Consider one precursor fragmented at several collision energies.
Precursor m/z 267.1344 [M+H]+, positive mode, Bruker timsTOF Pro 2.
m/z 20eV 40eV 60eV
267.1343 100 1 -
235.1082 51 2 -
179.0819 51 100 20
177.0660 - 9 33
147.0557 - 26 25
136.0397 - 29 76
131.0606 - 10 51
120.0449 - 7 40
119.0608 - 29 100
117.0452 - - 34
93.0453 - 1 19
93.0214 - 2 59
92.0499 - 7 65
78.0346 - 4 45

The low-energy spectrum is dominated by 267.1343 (C13H19N2O4+), the high-energy spectrum by 119.0608 (C7H7N2+).
Formula	C13H18N2O4
Smiles	COCC1CN(c2ccc(C(=O)OC)cn2)CCO1
